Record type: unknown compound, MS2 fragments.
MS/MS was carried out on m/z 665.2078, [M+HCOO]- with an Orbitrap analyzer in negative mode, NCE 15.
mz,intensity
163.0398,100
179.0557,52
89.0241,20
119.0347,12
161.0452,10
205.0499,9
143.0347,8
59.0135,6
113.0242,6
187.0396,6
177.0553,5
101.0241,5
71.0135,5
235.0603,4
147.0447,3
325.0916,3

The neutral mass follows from [M+HCOO]- as 665.2078 - 44.9982 = 620.2096 Da.
With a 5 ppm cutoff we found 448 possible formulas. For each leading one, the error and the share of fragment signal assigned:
C33H26F2N8O3 0.0 ppm, 100%
C25H37ClN4O12 -0.1 ppm, 100%
C24H37N4O13P +0.2 ppm, 100%
C30H36O14 -1.5 ppm, 100%
Coverage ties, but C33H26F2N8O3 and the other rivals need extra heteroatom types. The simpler C30H36O14 is right (-1.5 ppm; RDBE 13).
Going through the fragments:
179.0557 C6H11O6-, loss of C25H26O10
163.0398 C9H7O3-, loss of C22H30O13
161.0452 C6H9O5-, loss of C25H28O11
119.0347 C4H7O4-, loss of C27H30O12
89.0241 C3H5O3-, loss of C28H32O13
Fragment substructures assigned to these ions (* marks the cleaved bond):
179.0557 *OC1OC(CO)C(O)C(O)C1O
161.0452 *C1OC(CO)C(O)C(O)C1O
119.0347 *OC(CO)C(O)C(*)O
Record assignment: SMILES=CC1=CC(=O)C2(OC3OC(C)C(O)C(O)C3OC(=O)C=Cc3ccccc3)C=COC(OC3OC(CO)C(O)C(O)C3O)C12; formula=C30H36O14
